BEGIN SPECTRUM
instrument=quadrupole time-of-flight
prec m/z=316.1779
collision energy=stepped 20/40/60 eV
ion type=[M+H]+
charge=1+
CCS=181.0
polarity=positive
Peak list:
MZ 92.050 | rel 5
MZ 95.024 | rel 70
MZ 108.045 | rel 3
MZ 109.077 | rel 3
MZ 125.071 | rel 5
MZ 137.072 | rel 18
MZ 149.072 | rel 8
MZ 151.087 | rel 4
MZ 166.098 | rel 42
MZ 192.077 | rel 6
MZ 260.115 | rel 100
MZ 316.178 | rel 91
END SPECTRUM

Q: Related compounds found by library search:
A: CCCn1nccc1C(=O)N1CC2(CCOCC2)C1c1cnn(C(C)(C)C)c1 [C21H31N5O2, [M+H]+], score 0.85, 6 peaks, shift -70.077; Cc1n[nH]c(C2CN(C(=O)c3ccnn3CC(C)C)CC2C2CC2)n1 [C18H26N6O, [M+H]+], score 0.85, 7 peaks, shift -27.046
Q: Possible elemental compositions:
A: C16H21N5O2 (+3.5 ppm), C11H27FN3O4P (-5.4 ppm), C9H26FN7S2 (+9.9 ppm); 23 CHNOPSFCl formulas within 10 ppm
Q: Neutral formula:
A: C16H21N5O2
Q: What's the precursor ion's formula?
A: C16H22N5O2+
Q: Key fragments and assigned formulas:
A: 260.115 C12H14N5O2+; 166.098 C8H12N3O+; 95.024 C4H3N2O+
Q: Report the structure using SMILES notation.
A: Cn1cnc2c(c1=O)CCN(C(=O)c1cnn(C(C)(C)C)c1)C2
